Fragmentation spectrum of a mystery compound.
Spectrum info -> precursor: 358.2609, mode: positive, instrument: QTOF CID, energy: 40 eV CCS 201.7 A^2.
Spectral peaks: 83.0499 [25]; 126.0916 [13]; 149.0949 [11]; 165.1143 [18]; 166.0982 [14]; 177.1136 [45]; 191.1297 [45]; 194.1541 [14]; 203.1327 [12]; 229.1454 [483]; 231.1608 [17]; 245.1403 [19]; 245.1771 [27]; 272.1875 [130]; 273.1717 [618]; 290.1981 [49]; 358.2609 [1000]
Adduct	[M+H]+
Neutral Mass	357.2529
Precursor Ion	C20H32N5O+
Fragments	290.1981 C15H24N5O+; 273.1717 C15H21N4O+; 272.1875 C15H22N5+; 229.1454 C13H17N4+; 191.1297 C10H15N4+
Formula	C20H31N5O
Rdbe	8
Groups	amide; aniline nitrogen; piperidine; pyrrolidine; pyrimidine
Name	N-cyclopentyl-2-{1-[6-(pyrrolidin-1-yl)pyrimidin-4-yl]piperidin-4-yl}acetamide
Smiles	O=C(CC1CCN(c2cc(N3CCCC3)ncn2)CC1)NC1CCCC1
